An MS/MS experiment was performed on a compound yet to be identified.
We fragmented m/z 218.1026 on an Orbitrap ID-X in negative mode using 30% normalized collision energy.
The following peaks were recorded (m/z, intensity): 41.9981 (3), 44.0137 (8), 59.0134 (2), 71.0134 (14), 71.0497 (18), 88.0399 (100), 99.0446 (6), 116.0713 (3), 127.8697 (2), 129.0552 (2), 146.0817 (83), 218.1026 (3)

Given [M-H]-, one obtains M = 218.1026 + 1.0073 = 219.1099 Da.
There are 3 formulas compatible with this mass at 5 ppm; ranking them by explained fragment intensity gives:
C9H17NO5 -3.6 ppm, 99%
C10H18FNOS +2.6 ppm, 12%
C5H13F4N5 -3.8 ppm, 0%
Since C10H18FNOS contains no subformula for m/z 88.0399, and C9H17NO5 yields C3H6NO2-, the latter is preferred.
Selected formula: C9H17NO5 (error -3.6 ppm, RDBE 2).
My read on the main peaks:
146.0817 C6H12NO3-, loss of C3H4O2
116.0713 C5H10NO2-, loss of C4H6O3
99.0446 C5H7O2-, loss of C4H9NO3
88.0399 C3H6NO2-, loss of C6H10O3
71.0497 C4H7O-, loss of C5H9NO4
71.0134 C3H3O2-, loss of C6H13NO3
44.0137 CH2NO-, loss of C8H14O4
41.9981 CNO-, loss of C8H16O4; cyanate
NP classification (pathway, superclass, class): Amino acids and Peptides / Small peptides
Result: pantothenic acid | C9H17NO5 | CC(C)(CO)C(O)C(=O)NCCC(=O)O
